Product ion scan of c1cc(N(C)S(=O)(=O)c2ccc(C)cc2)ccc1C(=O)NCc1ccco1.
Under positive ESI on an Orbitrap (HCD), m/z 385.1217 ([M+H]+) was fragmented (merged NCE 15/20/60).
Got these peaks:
    peak 53.038 / 9 <C4H5+>
    peak 81.033 / 64 <C5H5O+>
    peak 105.057 / 11 <C7H7N+>
    peak 119.060 / 3 <C7H7N2+>
    peak 132.044 / 12 <C8H6NO+>
    peak 133.052 / 20 <C8H7NO+>
    peak 288.069 / 100 <C15H14NO3S+>
    peak 385.122 / 11 <C20H21N2O4S+>
